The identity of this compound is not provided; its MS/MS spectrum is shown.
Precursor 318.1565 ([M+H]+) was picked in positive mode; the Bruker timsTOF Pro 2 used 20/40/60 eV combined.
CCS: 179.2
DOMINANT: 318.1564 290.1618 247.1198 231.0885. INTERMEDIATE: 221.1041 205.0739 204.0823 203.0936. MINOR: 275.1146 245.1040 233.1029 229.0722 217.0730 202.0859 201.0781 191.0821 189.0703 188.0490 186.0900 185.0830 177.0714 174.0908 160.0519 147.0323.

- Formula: C15H19N5O3
- Inferred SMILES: COc1cc2nc(N3CCNC(=O)C3C)nc(N)c2cc1OC
